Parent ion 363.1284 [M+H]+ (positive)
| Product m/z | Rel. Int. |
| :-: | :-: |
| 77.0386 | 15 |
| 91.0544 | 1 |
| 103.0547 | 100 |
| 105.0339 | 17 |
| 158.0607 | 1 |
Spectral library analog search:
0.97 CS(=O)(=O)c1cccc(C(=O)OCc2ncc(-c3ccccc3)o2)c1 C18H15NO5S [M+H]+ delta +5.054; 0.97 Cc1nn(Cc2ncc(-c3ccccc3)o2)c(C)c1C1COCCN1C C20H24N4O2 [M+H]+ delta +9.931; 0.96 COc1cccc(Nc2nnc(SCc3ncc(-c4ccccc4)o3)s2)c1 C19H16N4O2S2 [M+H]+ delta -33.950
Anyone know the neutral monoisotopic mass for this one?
362.1201
MolecularFormula:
C20H18N4OS
Structure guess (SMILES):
c1cccc(-c2cnc(CSc3nnc(C)n3Cc3ccccc3)o2)c1
Which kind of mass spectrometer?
Bruker timsTOF Pro 2
Energy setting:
60 eV
CCS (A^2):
190.4
